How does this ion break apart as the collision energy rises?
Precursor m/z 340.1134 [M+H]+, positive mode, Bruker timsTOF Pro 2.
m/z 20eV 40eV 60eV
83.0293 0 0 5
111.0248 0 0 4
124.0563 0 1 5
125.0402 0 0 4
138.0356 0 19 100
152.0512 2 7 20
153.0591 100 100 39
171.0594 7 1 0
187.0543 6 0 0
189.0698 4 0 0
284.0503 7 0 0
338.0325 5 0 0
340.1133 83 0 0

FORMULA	C15H18FN3O3S
SMILES	c1ccc(F)c2c1OCCN2S(=O)(=O)c1cn(C(C)CC)cn1
